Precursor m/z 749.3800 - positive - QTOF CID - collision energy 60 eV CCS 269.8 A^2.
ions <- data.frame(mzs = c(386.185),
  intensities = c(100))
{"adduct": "[2M+Na]+", "formula": "C22H25N3O2"}
